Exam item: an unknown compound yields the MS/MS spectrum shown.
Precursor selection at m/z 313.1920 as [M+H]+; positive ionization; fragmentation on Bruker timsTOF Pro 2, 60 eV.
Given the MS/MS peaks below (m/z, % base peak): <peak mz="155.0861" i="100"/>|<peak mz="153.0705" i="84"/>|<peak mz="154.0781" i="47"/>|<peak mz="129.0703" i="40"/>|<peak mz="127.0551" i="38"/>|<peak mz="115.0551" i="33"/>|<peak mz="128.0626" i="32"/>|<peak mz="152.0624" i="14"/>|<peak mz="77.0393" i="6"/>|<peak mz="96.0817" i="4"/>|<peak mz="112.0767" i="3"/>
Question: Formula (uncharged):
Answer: C19H24N2O2
Question: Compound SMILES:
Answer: c1ccc2cc(CCN3CCCC(O)(CC(N)=O)C3)ccc2c1
